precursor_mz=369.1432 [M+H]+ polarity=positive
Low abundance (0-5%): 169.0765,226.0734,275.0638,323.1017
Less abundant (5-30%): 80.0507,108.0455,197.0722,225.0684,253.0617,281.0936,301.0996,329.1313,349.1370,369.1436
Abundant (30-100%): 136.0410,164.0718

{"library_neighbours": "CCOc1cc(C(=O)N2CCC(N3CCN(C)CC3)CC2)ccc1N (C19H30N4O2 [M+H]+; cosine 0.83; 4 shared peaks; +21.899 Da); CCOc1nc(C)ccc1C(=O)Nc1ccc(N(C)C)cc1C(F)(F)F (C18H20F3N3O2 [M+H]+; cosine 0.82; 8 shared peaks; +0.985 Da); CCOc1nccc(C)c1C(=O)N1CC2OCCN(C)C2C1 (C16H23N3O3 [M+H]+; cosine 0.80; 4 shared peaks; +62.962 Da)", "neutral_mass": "368.1348", "formula": "C18H19F3N2O3", "fragments": "349.1370 C18H19F2N2O3+; 329.1313 C18H18FN2O3+; 323.1017 C16H14F3N2O2+; 301.0996 C16H14FN2O3+; 281.0936 C16H13N2O3+", "smiles": "CCOc1ccc(NC(=O)c2ccc(C)nc2OCC)c(C(F)(F)F)c1", "instrument": "Bruker timsTOF Pro 2", "collision_energy": "20/40/60 eV combined", "ccs": "183.7"}
